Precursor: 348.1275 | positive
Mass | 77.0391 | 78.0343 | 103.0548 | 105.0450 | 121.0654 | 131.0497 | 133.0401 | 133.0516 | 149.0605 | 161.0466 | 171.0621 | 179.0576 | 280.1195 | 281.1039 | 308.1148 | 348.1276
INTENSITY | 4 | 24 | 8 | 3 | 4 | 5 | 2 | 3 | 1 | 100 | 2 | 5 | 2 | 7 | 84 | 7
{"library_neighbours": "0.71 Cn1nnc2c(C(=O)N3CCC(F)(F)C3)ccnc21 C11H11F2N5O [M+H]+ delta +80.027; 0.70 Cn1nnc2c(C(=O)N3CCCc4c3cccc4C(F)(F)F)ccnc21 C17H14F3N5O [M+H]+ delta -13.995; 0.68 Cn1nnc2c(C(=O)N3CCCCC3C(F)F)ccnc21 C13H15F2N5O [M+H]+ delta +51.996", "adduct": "[M+H]+", "candidate_formulas": "C10H23ClFN5O3S (+2.3 ppm), C16H15F2N5O2 (+2.4 ppm), C10H17F4N5O4 (-4.2 ppm); 71 CHNOPSFCl formulas within 10 ppm", "formula": "C16H15F2N5O2", "fragments": "308.1148 C16H14N5O2+; 281.1039 C15H13N4O2+; 131.0497 C9H7O+; 103.0548 C8H7+; 77.0391 C6H5+", "rdbe": "11", "name": "N-{2-[2-(difluoromethoxy)phenyl]ethyl}-3-methyl-3H-[1,2,3]triazolo[4,5-b]pyridine-7-carboxamide", "smiles": "Cn1nnc2c(C(=O)NCCc3ccccc3OC(F)F)ccnc21", "instrument": "Bruker timsTOF Pro 2", "collision_energy": "stepped 20/40/60 eV", "ccs": "172.9"}
